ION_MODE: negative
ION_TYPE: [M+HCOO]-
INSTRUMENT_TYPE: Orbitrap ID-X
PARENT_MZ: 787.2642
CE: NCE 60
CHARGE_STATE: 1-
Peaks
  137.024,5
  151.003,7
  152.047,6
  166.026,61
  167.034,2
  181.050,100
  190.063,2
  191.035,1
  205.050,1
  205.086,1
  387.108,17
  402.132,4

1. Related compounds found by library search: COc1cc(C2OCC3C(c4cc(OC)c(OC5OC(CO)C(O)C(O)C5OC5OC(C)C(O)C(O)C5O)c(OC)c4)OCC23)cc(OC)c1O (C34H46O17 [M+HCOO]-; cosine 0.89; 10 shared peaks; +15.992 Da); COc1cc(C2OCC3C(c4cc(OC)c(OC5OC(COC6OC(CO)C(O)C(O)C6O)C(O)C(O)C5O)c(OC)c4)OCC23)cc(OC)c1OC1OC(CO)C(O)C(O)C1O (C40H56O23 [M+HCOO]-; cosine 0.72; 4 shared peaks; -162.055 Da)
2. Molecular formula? C34H46O18
3. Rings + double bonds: 12
4. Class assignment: Lignans, neolignans and related compounds / Lignan glycosides
5. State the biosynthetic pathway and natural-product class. Shikimates and Phenylpropanoids > Lignans
6. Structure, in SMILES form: c1(OC2OC(CO)C(O)C(O)C2O)c(OC)cc(C2OCC3C(c4cc(OC)c(OC5OC(CO)C(O)C(O)C5O)c(OC)c4)OCC23)cc1OC
7. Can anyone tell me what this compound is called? Liriodendrin
8. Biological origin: Eleutherococcus senticosus, Viscum album, Kalopanax septemlobus, Sargentodoxa cuneata and others
